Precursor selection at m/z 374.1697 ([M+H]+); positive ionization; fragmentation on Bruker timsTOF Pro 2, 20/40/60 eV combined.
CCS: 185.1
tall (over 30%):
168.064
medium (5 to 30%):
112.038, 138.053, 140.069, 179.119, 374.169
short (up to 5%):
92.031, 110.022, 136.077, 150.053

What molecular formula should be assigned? C17H22F3N3O3
SMILES: O=C(C1COCCN1CC(F)(F)F)N1CCN(c2ccc(O)cc2)CC1
